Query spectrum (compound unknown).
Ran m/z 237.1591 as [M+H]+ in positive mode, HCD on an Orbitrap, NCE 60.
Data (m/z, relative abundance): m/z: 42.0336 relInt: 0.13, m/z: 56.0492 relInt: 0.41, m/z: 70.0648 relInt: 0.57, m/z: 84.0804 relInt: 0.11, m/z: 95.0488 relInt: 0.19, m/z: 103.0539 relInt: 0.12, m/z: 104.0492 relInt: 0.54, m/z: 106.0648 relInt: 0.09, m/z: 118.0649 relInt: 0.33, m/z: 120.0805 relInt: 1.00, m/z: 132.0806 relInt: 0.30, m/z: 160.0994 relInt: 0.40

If [M+H]+ is correct, the neutral compound is 237.1591 - 1.0073 = 236.1518 Da.
We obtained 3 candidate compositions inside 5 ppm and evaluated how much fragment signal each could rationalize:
C8H21ClN6 +0.9 ppm, 29%
C13H20N2O2 -2.8 ppm, 100%
C6H17FN8O +3.8 ppm, 96%
Scoring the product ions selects C13H20N2O2 (mass error -2.8 ppm, RDBE 5).
Key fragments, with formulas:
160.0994 C10H12N2+, loss of C3H9O2
132.0806 C9H10N+, loss of C4H11NO2
120.0805 C8H10N+, loss of C5H11NO2
118.0649 C8H8N+, loss of C5H13NO2
104.0492 C7H6N+, loss of C6H15NO2
95.0488 C6H7O+, loss of C7H14N2O
70.0648 C4H8N+, loss of C9H13NO2
56.0492 C3H6N+, loss of C10H15NO2
42.0336 C2H4N+, loss of C11H17NO2
Proposed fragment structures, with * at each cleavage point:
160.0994 *N1CCN(c2ccccc2)CC1
Correct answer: OCC(O)CN1CCN(c2ccccc2)CC1 with formula C13H20N2O2
What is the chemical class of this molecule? Organoheterocyclic compounds > Diazinanes > Piperazines
